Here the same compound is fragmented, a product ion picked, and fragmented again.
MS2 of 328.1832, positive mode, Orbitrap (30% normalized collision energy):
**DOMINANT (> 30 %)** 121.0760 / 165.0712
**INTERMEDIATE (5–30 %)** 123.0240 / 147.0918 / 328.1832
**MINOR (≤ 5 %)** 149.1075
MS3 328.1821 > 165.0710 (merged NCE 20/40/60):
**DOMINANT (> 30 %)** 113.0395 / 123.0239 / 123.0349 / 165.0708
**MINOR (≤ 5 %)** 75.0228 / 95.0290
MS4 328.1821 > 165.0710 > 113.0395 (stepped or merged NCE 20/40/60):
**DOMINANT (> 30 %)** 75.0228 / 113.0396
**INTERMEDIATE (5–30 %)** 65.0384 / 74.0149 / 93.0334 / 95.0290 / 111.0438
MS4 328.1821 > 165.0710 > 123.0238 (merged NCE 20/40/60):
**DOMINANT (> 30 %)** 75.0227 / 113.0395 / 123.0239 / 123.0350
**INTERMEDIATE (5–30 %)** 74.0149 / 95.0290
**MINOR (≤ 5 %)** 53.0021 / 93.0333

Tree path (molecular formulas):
C19H23FN3O+ -(C9H13N3)-> C10H10FO+ -(C3H6)-> C7H4FO+
ADDUCT: [M+H]+
FORMULA: C19H22FN3O
SMILES: O=C(CCCN1CCN(c2ccccn2)CC1)c1ccc(F)cc1
NAME: Azaperone
